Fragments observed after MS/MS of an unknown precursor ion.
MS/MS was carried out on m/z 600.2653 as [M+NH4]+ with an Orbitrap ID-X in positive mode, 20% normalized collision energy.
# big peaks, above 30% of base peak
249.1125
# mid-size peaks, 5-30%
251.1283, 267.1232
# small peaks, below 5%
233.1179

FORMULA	C28H38O13
CLASS	Lignan glycosides
SMILES	COc1cc(C2c3c(cc(OC)c(O)c3OC)CC(COC3OC(CO)C(O)C(O)C3O)C2CO)cc(OC)c1O
